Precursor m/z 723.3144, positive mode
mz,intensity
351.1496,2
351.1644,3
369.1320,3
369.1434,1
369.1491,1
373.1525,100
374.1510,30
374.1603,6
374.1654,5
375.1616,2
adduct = [2M+Na]+
formula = C21H22N2O3
rdbe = 12
instrument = Bruker timsTOF Pro 2
collision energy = 40 eV
ccs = 276.1
